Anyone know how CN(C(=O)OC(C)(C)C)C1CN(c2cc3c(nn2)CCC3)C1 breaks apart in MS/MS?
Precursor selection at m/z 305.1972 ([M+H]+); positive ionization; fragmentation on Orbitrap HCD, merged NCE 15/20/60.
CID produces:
**above 30% of base peak** 249.1346 [C12H17N4O2+] 205.1448 [C11H17N4+] 174.1026 [C10H12N3+]
**5-30%** 162.1026 [C9H12N3+] 148.0868 [C8H10N3+] 136.0869 [C7H10N3+] 94.0650 [C6H8N+]
**below 5%** 305.1971 [C16H25N4O2+] 160.0868 [C9H10N3+] 70.0650 [C4H8N+] 69.0446
